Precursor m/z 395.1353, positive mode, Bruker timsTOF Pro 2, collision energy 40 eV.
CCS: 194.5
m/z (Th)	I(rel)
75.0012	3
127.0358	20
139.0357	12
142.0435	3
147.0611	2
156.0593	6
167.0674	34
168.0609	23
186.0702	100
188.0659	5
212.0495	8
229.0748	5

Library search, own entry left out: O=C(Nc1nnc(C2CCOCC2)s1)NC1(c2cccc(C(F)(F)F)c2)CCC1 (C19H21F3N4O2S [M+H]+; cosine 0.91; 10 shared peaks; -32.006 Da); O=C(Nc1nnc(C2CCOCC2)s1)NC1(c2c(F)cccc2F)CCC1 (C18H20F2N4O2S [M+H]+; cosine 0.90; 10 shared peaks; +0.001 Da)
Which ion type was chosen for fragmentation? [M+H]+
Candidate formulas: C18H20F2N4O2S (+1.3 ppm), C11H25Cl2FN6O4 (-4.6 ppm), C19H19N6O2P (-6.8 ppm); 160 CHNOPSFCl formulas within 10 ppm
Neutral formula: C18H20F2N4O2S
Molecular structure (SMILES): c1(F)ccc(C2(NC(=O)Nc3nnc(C4CCOCC4)s3)CCC2)c(F)c1
Name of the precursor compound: 3-[1-(2,4-difluorophenyl)cyclobutyl]-1-[5-(oxan-4-yl)-1,3,4-thiadiazol-2-yl]urea
